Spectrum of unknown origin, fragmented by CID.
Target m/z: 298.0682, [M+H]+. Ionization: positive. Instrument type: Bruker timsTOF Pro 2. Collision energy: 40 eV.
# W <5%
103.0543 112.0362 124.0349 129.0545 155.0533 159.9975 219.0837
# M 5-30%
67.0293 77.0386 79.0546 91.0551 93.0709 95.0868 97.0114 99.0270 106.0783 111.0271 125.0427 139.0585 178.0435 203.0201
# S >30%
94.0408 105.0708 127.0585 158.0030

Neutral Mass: 297.0606
Precursor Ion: C12H16N3O2S2+
Fragments: 203.0201 C8H11O2S2+, 158.0030 C4H4N3O2S+, 139.0585 C8H11S+, 127.0585 C7H11S+, 125.0427 C7H9S+, 124.0349 C7H8S+, 94.0408 C4H4N3+
Formula: C12H15N3O2S2
Rdbe: 7
Groups: aniline nitrogen; sulfonamide; thiophene; pyrimidine
Smiles: n1cccnc1NS(=O)(=O)c1ccc(C(C)(C)C)s1
Name: 5-tert-butyl-N-(pyrimidin-2-yl)thiophene-2-sulfonamide
